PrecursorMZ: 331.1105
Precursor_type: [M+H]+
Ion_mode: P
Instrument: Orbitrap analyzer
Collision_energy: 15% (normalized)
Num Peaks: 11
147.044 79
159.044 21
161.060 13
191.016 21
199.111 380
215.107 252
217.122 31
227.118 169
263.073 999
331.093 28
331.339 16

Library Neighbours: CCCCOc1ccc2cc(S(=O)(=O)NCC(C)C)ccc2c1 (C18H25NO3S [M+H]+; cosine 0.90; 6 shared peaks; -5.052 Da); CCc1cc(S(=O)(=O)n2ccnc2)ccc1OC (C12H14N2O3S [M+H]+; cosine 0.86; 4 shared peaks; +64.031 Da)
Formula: C17H18N2O3S
Precursor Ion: C17H19N2O3S+
Fragments: 263.073 C14H15O3S+, 199.111 C14H15O+
Groups: benzene ring; pyrazole
Smiles: c1cc2cc(S(=O)(=O)n3cccn3)ccc2cc1OCCCC
